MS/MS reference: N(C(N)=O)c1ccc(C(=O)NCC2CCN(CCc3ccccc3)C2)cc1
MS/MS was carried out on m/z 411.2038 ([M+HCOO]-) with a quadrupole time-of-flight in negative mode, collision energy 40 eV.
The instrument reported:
<masses>92.0508 218.1296 322.1924</masses>
<heights>15 14 100</heights>
Collision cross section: 205.2
